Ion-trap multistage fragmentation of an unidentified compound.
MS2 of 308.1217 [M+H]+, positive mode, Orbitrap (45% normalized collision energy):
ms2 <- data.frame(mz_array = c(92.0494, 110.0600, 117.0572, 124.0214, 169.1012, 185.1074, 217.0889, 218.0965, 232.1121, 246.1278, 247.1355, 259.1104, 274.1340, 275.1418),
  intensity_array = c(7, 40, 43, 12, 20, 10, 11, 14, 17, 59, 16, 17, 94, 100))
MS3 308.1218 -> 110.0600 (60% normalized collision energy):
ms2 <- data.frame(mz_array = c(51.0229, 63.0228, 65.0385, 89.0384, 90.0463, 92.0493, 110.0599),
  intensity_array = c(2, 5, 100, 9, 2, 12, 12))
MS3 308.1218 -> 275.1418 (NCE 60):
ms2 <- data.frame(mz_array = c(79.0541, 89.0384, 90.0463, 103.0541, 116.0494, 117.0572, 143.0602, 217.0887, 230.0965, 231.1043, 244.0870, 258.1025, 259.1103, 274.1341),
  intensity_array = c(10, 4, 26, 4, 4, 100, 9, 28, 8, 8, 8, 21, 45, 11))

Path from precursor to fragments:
C18H18N3S+ -(HS)-> C18H17N3+
1. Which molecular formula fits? C18H17N3S
2. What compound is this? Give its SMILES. CCc1ccc(-c2ccc(SCc3ccccn3)nn2)cc1
